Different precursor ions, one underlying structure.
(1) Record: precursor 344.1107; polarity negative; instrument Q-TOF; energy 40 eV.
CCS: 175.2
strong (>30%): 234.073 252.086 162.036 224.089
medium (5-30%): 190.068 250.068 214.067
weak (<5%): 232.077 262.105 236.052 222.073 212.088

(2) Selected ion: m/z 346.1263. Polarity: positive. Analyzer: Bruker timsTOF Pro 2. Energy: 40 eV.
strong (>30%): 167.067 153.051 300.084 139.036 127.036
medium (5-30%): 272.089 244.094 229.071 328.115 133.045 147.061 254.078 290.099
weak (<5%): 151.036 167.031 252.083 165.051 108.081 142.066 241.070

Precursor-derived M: 345.1180 from 344.1107 as [M-H]-; 345.1190 from 346.1263 as [M+H]+.
FORMULA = C19H17F2NO3
FRAGMENTS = from the [M+H]+ precursor, 300.084 C17H12F2NO2+, 167.067 C10H9F2+, 153.051 C9H7F2+, 139.036 C8H5F2+, 127.036 C7H5F2+
SMILES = Cc1ccc(C(=O)O)cc1NC(=O)C1(c2ccc(F)cc2F)CCC1
NAME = 3-[1-(2,4-difluorophenyl)cyclobutaneamido]-4-methylbenzoic acid
